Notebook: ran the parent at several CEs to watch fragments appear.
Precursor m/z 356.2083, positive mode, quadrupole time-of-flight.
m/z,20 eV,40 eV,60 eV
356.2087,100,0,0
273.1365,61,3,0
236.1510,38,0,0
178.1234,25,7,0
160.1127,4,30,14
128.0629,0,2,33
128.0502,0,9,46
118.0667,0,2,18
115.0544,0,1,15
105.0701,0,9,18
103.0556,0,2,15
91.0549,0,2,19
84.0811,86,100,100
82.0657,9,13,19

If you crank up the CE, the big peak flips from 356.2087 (C19H26N5O2+) to 84.0811 (C5H10N+).
{"adduct": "[M+H]+", "formula": "C19H25N5O2", "name": "2-methyl-6-phenyl-4-[1-(piperidin-4-yl)-1H-1,2,3-triazole-4-carbonyl]morpholine", "smiles": "CC1CN(C(=O)c2cn(C3CCNCC3)nn2)CC(c2ccccc2)O1"}
